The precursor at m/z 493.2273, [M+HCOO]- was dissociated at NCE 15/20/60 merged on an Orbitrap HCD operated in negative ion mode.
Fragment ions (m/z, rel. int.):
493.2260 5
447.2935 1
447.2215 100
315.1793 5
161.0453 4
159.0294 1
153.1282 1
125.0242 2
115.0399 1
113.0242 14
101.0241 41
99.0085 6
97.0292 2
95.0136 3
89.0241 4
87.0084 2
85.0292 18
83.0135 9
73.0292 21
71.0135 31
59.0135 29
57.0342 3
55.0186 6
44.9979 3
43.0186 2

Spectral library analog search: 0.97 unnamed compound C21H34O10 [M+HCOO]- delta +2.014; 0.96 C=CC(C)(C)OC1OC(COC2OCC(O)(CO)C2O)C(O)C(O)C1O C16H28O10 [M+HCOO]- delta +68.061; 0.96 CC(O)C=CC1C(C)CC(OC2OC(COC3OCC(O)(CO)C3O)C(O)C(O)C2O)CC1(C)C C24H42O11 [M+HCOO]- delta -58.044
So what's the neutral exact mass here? 448.2308
Which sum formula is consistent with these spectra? C21H36O10
Notable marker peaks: 113.0242 = hexuronic-acid or hexose ring fragment; 59.0135 = acetate or sugar cross-ring ion
Class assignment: Lipids and lipid-like molecules > Prenol lipids > Terpene glycosides
Q: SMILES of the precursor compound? O(CC1OC(OCC2CCC3CC2C3(C)C)C(O)C(O)C1O)C1OCC(O)(CO)C1O
